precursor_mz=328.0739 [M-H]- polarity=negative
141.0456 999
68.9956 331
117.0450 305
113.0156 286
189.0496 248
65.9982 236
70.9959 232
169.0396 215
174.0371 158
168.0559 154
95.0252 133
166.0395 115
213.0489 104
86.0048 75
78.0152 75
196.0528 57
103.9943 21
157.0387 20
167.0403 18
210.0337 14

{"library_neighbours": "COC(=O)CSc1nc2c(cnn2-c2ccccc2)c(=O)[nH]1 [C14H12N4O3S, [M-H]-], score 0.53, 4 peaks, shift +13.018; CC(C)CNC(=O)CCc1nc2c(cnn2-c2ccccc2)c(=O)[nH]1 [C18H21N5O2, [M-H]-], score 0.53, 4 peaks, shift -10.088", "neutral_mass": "329.0810", "candidate_formulas": "C14H14F3N3OS (+0.6 ppm), C12H16F4NO3P (+2.4 ppm), C13H13F2N3O5 (-3.5 ppm); 73 CHNOPSFCl formulas within 10 ppm", "formula": "C14H14F3N3OS", "smiles": "Cc1csc(-c2cccc(NCC(=O)NCC(F)(F)F)c2)n1", "instrument": "Bruker timsTOF Pro 2", "collision_energy": "60 eV", "ccs": "180.2"}
